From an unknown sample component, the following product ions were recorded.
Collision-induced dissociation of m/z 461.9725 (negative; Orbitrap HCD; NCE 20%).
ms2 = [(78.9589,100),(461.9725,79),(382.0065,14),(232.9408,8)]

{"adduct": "[M-H]-", "formula": "C15H9ClF6NO5P", "smiles": "O=C(Nc1cc(C(F)(F)F)cc(C(F)(F)F)c1)c1cc(Cl)ccc1OP(=O)(O)O"}
